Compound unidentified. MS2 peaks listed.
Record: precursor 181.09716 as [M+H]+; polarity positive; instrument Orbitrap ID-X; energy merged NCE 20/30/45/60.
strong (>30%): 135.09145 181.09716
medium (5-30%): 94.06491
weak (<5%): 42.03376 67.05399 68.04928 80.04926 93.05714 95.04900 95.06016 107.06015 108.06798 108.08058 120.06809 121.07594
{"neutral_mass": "180.0899", "precursor_ion": "C9H13N2O2+", "fragments": "135.09145 C8H11N2+; 120.06809 C7H8N2+; 108.08058 C7H10N+; 108.06798 C6H8N2+; 95.06016 C5H7N2+; 94.06491 C6H8N+; 93.05714 C6H7N+; 67.05399 C5H7+", "neutral_losses": "CH2O2 (formic acid (or H2O + CO)) to 135.09145", "formula": "C9H12N2O2", "rdbe": "5", "groups": "carboxylic acid; pyrazole", "smiles": "Cn1cc2c(n1)CCCC2C(=O)O"}
